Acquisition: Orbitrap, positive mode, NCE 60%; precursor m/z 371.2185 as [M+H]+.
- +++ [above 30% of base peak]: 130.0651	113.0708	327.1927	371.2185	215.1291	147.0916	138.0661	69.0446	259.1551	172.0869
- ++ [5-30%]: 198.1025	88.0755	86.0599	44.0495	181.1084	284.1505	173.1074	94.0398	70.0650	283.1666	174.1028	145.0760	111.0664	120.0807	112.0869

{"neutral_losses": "C4H9NO (morpholine) to 284.1505", "formula": "C19H26N6O2", "groups": "aniline nitrogen, benzene ring, morpholine", "smiles": "Cc1ccc(C)c(Nc2nc(N3CCOCC3)nc(N3CCOCC3)n2)c1"}
